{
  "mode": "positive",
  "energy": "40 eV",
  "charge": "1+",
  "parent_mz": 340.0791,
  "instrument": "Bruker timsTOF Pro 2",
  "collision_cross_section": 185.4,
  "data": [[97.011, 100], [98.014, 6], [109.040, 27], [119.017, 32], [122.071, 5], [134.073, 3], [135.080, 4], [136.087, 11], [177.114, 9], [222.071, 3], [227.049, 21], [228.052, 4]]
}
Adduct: [M+H]+
Candidate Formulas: C8H14ClF4N5O3 (-0.9 ppm), C14H17N3O3S2 (+2.0 ppm), C10H16F2N5O2PS (-3.6 ppm), C22H10FNO2 (+6.7 ppm), C16H13ClF3N3 (-9.4 ppm); 93 CHNOPSFCl formulas within 10 ppm
Formula: C14H17N3O3S2
Precursor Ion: C14H18N3O3S2+
Fragments: 227.049 C9H11N2O3S+; 136.087 C7H10N3+; 119.017 C4H7O2S+; 109.040 C5H5N2O+; 97.011 C5H5S+
Smiles: Cc1c(C(=O)NCc2ccsc2)cnn1C1CCS(=O)(=O)C1
